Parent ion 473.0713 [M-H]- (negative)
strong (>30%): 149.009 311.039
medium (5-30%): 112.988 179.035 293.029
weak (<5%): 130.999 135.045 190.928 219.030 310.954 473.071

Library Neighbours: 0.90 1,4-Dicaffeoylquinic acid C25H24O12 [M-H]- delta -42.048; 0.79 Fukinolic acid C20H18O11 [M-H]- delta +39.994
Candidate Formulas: C19H15F5N4O3S (+0.2 ppm), C12H20Cl2N8O8 (+1.0 ppm), C17H25Cl2FN2O6S (-1.8 ppm), C22H18O12 (-2.6 ppm), C18H15ClN8O6 (-3.7 ppm); 232 CHNOPSFCl formulas within 5 ppm
Formula: C22H18O12
Neutral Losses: C9H6O3 (a caffeoyl unit) to 311.039
Diagnostic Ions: 179.035 = caffeate
Class: Organic acids and derivatives > Carboxylic acids and derivatives > Tetracarboxylic acids and derivatives
Name: Chicoric acid
Smiles: O=C(C=Cc1ccc(O)c(O)c1)OC(C(=O)O)C(OC(=O)C=Cc1ccc(O)c(O)c1)C(=O)O
Main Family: Asteraceae
Instrument: Orbitrap ID-X
Collision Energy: 15% (normalized)
